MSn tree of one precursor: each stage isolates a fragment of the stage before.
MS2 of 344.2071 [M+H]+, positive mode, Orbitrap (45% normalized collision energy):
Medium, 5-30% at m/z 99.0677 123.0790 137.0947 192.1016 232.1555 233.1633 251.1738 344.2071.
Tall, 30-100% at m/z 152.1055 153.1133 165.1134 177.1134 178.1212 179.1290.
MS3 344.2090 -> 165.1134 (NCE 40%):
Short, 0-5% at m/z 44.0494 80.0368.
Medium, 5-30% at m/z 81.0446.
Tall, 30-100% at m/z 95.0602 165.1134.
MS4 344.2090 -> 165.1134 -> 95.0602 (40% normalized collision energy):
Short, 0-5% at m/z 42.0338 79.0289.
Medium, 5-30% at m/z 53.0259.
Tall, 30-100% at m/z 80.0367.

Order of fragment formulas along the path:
C18H26N5O2+ -(C10H13NO2)-> C8H13N4+ -(C3H6N2)-> C5H7N2+
- Which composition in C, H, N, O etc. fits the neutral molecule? C18H25N5O2
- What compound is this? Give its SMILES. Cc1nc(NCCNC(=O)C(C)Oc2ccccc2)cc(N(C)C)n1
